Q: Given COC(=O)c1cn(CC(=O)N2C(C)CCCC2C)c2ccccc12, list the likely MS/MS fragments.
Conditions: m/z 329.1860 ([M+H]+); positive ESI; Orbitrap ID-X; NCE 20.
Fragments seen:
DOMINANT [> 30 %]: [188.0703, 297.1596]
INTERMEDIATE [5–30 %]: [201.0655, 329.1856]
MINOR [≤ 5 %]: [227.0812]
